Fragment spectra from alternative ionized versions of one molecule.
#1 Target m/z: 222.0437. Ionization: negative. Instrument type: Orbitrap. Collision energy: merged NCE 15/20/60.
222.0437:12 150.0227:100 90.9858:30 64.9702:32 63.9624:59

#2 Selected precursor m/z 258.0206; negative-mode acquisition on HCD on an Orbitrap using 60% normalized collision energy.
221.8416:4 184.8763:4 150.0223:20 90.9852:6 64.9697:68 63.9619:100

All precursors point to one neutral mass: 223.0510 from 222.0437 as [M-H]-; 223.0512 from 258.0206 as [M+Cl]-.
1. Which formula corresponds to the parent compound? C7H13NO5S
2. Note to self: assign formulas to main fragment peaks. from the [M-H]- precursor, 150.0227 C4H8NO3S-, 90.9858 C2H3O2S-, 64.9702 HO2S-, 63.9624 O2S-
3. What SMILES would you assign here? O=C(O)CCS(=O)(=O)N1CCOCC1
